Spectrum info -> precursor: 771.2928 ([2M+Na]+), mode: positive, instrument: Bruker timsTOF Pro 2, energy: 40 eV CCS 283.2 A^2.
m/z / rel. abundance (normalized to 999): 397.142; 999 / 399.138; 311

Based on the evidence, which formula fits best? C19H23ClN4O2.
